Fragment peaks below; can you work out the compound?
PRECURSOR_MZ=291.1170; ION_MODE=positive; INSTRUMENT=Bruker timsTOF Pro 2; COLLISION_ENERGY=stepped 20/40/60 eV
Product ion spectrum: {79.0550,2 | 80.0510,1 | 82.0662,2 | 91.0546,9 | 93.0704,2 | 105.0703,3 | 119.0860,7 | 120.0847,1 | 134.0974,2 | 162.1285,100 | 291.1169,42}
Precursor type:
[M+H]+
Formula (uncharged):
C15H18N2O2S
What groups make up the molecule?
carboxylic acid, tertiary amine, pyrrolidine, thiazole
Proposed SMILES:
O=C(O)c1csc(CN2CC3C4C=CC(CC4)C3C2)n1
